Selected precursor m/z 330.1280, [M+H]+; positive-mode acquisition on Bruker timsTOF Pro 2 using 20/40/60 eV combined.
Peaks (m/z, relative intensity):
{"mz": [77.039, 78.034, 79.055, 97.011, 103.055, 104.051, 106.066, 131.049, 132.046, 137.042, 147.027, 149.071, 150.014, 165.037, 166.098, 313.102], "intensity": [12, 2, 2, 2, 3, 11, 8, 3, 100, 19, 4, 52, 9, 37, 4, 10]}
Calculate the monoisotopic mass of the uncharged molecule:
329.1198
What's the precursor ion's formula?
C17H20N3O2S+
Fragment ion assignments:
165.037 C9H9OS+, 149.071 C8H9N2O+, 137.042 C8H9S+, 132.046 C8H6NO+, 77.039 C6H5+
The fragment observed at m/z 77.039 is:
C6H5+
Mass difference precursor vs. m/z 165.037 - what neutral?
C8H11N3O
Substructure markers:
77.039 = phenyl
Neutral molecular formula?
C17H19N3O2S
Ring/double-bond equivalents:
10
Please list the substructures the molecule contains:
amide; urea; benzene ring; thiophene
Enter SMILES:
Cc1ccc(C2CC2C(=O)NCc2cccc(NC(N)=O)c2)s1
